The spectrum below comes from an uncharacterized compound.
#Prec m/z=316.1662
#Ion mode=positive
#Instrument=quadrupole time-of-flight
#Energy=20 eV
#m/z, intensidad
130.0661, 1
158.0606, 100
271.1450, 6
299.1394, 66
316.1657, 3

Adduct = [M+H]+
Neutral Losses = H3N (ammonia) to 299.1394, CH3NO (formamide (or NH3 + CO)) to 271.1450
Formula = C17H21N3O3
Groups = amide; benzene ring; indole
Smiles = Cn1ccc2c(C(=O)NCC3(C(N)=O)CCOCC3)cccc21
Name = N-[(4-carbamoyloxan-4-yl)methyl]-1-methyl-1H-indole-4-carboxamide
